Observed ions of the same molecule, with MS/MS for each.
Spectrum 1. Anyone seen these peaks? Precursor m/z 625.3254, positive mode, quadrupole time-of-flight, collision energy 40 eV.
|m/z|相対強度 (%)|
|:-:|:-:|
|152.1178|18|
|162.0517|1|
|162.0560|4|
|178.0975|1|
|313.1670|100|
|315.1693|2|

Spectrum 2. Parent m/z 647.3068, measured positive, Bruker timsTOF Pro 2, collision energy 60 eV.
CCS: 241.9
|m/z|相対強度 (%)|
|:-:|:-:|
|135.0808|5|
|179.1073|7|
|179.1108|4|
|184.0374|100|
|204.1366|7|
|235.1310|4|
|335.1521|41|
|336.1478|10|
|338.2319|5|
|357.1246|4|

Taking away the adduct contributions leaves 312.1591 from 625.3254 as [2M+H]+; 312.1588 from 647.3068 as [2M+Na]+.
{"formula": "C17H20N4O2", "fragments": "from the [2M+Na]+ precursor, 184.0374 C9H7NNaO2+", "smiles": "O=C(c1ccc(C2CC2)nc1O)N1CCCC(c2ccn[nH]2)C1"}
